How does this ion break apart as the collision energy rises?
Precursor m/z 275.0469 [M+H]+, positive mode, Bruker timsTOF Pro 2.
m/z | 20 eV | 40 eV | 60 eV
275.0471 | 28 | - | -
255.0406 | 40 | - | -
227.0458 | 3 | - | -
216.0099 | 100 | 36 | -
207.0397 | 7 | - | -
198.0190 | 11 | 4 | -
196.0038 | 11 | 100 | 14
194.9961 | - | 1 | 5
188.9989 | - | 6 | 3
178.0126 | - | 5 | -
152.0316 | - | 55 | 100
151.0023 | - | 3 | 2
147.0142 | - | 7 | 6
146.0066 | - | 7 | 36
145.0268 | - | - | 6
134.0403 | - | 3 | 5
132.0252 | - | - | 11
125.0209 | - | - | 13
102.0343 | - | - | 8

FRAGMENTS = 255.0406 C11H9F2N2OS+; 216.0099 C9H5F3NS+
FORMULA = C11H9F3N2OS
SMILES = CNC(=O)CSc1ccc(C#N)c(C(F)(F)F)c1
NAME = 2-{[4-cyano-3-(trifluoromethyl)phenyl]sulfanyl}-N-methylacetamide
